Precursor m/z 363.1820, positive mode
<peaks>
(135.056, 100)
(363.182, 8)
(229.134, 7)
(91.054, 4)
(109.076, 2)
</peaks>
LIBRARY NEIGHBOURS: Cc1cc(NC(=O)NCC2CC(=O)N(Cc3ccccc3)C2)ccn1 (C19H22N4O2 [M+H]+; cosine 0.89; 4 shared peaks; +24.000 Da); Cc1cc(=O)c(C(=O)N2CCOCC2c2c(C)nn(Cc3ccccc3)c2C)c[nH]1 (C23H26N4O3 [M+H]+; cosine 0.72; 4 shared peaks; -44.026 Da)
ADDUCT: [M+H]+
FORMULA: C21H22N4O2
PRECURSOR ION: C21H23N4O2+
FRAGMENTS: 229.134 C14H17N2O+; 135.056 C7H7N2O+; 91.054 C7H7+
RDBE: 13
GROUPS: amide, benzene ring, pyridine, pyrazole
SMILES: Cc1cc(NC(=O)C2CCOC2c2cnn(Cc3ccccc3)c2)ccn1
INSTRUMENT: Bruker timsTOF Pro 2
COLLISION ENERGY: stepped 20/40/60 eV
CCS: 188.6
